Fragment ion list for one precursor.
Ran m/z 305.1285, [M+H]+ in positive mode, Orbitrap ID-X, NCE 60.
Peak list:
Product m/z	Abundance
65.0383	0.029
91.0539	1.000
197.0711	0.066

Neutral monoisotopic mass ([M+H]+): 305.1285 - 1.0073 = 304.1212 Da
Mass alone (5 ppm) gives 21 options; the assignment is C19H16N2O2, error +0.2 ppm, RDBE 13.
Product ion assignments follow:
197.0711 C12H9N2O+, loss of C7H8O
91.0539 C7H7+, loss of C12H10N2O2; benzyl/tropylium
Bond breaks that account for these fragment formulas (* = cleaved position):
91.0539 *Cc1ccccc1
Output: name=yc-1; formula=C19H16N2O2; smiles=OCc1ccc(-c2nn(Cc3ccccc3)c3ccccc23)o1
What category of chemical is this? Benzopyrazoles / Indazoles
